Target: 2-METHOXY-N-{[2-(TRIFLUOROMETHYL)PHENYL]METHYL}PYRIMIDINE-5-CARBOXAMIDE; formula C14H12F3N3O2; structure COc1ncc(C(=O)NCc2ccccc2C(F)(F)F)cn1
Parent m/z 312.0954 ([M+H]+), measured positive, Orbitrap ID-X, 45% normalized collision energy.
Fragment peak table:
55.018 22
84.044 22
96.008 22
96.044 49
100.039 42
136.055 23 C8H7FN+
139.050 99 C6H7N2O2+
159.042 100 C8H6F3+
